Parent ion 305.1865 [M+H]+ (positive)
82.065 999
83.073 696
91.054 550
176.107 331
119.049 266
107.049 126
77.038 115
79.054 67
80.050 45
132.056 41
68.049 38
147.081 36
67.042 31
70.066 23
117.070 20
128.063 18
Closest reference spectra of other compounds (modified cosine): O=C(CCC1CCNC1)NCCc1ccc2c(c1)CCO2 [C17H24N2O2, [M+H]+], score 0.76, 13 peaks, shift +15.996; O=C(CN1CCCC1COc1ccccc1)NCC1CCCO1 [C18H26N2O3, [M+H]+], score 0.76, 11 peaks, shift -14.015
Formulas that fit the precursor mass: C17H24N2O3 (+1.7 ppm), C11H25N6O2P (+5.1 ppm), C15H21FN6 (-6.4 ppm); 15 CHNOPSFCl formulas within 10 ppm
Suggest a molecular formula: C17H24N2O3
Formula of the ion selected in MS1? C17H25N2O3+
Give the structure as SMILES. O=C(CN1CCC(Oc2ccccc2)C1)NCC1CCCO1
Molecule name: N-[(oxolan-2-yl)methyl]-2-(3-phenoxypyrrolidin-1-yl)acetamide
Instrument: Bruker timsTOF Pro 2
Energy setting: 60 eV
Collision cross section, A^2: 179.7
